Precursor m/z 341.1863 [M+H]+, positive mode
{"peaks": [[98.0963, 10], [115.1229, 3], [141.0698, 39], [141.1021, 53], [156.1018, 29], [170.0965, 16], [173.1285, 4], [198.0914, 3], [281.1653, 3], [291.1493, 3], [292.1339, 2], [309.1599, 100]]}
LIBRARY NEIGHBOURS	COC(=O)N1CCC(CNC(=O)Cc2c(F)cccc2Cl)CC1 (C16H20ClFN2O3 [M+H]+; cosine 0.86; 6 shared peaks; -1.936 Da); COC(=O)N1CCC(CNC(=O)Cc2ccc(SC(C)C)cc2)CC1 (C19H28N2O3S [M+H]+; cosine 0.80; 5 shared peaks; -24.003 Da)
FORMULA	C20H24N2O3
FRAGMENTS	309.1599 C19H21N2O2+, 170.0965 C12H12N+, 156.1018 C8H14NO2+, 141.1021 C7H13N2O+, 141.0698 C11H9+
NEUTRAL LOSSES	CH4O (methanol) to 309.1599
SMILES	COC(=O)N1CCC(CNC(=O)Cc2cccc3ccccc23)CC1
INSTRUMENT	Orbitrap ID-X
COLLISION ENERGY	NCE 30%
